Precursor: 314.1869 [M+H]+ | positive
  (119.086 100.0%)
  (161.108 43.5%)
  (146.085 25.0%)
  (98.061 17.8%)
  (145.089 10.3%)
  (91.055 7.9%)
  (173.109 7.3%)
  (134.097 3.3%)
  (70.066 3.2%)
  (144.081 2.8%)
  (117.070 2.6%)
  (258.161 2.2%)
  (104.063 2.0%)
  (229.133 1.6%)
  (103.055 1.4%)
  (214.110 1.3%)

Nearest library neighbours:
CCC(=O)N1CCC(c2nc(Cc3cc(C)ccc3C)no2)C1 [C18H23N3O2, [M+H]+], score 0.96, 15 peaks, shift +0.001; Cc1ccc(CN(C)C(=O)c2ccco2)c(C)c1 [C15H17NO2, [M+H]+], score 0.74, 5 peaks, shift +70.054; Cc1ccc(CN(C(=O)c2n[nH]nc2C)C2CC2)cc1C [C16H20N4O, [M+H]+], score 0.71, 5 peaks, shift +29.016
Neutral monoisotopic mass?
313.1790
Based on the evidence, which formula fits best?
C18H23N3O2
Elemental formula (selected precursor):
C18H24N3O2+
Characteristic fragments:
91.055 = benzyl/tropylium, 70.066 = pyrrolinium (proline/pyrrolidine immonium)
Which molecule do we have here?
1-(3-{3-[(3,5-dimethylphenyl)methyl]-1,2,4-oxadiazol-5-yl}pyrrolidin-1-yl)propan-1-one
Structure, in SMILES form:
CCC(=O)N1CCC(c2nc(Cc3cc(C)cc(C)c3)no2)C1
Which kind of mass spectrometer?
Bruker timsTOF Pro 2
Which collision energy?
40 eV
CCS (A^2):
167.8
